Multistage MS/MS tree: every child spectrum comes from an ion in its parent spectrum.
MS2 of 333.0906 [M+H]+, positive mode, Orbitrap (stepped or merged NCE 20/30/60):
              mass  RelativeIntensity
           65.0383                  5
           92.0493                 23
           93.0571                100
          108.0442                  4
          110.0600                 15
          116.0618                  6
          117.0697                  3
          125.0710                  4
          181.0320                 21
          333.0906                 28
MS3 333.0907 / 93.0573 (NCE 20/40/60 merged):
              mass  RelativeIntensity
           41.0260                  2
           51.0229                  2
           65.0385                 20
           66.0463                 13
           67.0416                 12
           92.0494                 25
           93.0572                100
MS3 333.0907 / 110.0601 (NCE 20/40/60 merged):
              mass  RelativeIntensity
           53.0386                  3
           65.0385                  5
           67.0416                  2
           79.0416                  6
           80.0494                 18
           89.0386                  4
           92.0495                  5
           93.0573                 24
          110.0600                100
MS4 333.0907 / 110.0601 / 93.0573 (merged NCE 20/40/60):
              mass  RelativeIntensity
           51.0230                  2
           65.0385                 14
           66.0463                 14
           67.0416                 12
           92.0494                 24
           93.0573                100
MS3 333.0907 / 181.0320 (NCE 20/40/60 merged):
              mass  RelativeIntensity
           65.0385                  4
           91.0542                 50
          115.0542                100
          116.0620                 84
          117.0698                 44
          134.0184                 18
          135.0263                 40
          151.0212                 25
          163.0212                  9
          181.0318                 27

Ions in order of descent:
C16H17N2O4S+, minus C10H10NO4S gives C6H7N+
C16H17N2O4S+, minus C10H9NO3S gives C6H8NO+, minus HO gives C6H7N+
C16H17N2O4S+, minus C7H8N2O2 gives C9H9O2S+
Formula: C16H16N2O4S
Smiles: O=C(NOCc1cccnc1)C1CCS(=O)(=O)c2ccccc21
